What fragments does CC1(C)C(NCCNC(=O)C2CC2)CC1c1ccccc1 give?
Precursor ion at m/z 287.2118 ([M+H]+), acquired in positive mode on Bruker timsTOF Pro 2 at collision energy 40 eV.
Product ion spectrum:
ProductMz: 69.035 91.055 105.070 112.076 115.055 117.070 129.070 130.078 131.086 144.094 159.117
RA: 4 16 3 33 18 100 4 5 12 3 3
CCS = 174.8
